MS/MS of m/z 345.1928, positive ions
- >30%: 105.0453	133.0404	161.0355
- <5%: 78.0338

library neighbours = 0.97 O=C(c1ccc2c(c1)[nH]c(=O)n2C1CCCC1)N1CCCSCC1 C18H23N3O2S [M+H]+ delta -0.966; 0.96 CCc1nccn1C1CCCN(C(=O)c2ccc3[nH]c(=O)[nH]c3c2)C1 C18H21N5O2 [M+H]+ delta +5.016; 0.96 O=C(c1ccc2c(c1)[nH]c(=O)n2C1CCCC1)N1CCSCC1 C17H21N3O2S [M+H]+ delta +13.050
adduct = [M+H]+
neutral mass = 344.1848
candidate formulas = C11H24N10OS (0.0 ppm), C18H24N4O3 (+2.0 ppm), C15H31ClF2N2S (-2.7 ppm), C18H32O2S2 (+3.3 ppm); 43 CHNOPSFCl formulas within 10 ppm
formula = C18H24N4O3
fragments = 161.0355 C8H5N2O2+, 133.0404 C7H5N2O+, 105.0453 C6H5N2+
groups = amide, benzene ring, imidazole
smiles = CNC(=O)CCN(C)C(=O)c1ccc2c(c1)[nH]c(=O)n2C1CCCC1
instrument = Bruker timsTOF Pro 2
collision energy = 60 eV
ccs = 191.9
